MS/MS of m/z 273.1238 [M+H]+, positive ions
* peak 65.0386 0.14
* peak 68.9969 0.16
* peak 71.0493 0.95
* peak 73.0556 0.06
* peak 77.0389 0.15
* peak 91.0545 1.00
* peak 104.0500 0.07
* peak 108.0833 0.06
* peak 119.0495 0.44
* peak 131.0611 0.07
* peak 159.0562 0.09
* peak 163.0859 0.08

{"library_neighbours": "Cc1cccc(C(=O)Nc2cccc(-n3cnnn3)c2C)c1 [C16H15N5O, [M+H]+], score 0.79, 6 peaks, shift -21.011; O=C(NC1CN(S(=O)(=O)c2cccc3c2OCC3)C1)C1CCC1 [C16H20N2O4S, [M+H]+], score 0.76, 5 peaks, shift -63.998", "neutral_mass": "272.1161", "candidate_formulas": "C15H16N2O3 (+1.6 ppm), C12H23ClF2S (-4.3 ppm), C11H20F3O2P (+4.5 ppm), C9H17N6O2P (+5.4 ppm), C7H21ClN6OS (-7.7 ppm); 27 CHNOPSFCl formulas within 10 ppm", "formula": "C15H16N2O3", "fragments": "119.0495 C8H7O+, 91.0545 C7H7+, 71.0493 C4H7O+", "name": "3-(2,3-dihydro-1-benzofuran-5-yl)-5-[(oxolan-2-yl)methyl]-1,2,4-oxadiazole", "smiles": "C1(Cc2nc(-c3ccc4c(c3)CCO4)no2)CCCO1", "instrument": "Bruker timsTOF Pro 2", "collision_energy": "60 eV", "ccs": "166.9"}
